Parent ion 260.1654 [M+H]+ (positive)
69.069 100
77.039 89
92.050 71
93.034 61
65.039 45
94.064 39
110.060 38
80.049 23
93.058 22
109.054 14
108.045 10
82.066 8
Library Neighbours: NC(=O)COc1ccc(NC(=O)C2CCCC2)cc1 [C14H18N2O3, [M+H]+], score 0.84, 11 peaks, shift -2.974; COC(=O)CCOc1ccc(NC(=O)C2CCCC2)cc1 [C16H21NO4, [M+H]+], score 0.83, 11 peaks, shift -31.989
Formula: C16H21NO2
Fragments: 92.050 C6H6N+, 77.039 C6H5+, 69.069 C5H9+
Diagnostic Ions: 77.039 = phenyl
Smiles: O=C(Nc1ccc(OCC2CC2)cc1)C1CCCC1
Instrument: Bruker timsTOF Pro 2
Collision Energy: 60 eV
Ccs: 169.7
